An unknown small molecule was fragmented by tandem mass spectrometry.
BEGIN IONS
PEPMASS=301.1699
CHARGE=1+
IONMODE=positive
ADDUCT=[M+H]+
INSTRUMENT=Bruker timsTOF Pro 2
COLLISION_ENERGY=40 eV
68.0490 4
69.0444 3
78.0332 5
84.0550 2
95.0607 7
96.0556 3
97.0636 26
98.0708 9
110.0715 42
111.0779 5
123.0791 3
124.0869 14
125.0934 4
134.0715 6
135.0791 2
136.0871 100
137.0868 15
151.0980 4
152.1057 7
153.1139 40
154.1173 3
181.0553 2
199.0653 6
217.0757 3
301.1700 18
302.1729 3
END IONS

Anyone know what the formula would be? C13H24N4O2S. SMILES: CCC(CC)CS(=O)(=O)NC1CCc2nnc(C)n2C1.
